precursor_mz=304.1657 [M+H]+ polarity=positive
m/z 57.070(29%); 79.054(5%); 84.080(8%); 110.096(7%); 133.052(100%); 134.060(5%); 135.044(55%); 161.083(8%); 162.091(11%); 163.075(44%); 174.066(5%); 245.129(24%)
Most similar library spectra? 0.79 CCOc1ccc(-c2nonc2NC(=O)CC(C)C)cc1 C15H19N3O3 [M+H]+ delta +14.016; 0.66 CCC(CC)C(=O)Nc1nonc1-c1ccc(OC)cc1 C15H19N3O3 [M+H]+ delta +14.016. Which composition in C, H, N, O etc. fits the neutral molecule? C16H21N3O3. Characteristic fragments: 57.070 = butyl cation. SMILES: CCCCC(=O)Nc1nonc1-c1ccc(OCC)c(C)c1. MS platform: Orbitrap ID-X. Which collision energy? 60% (normalized).
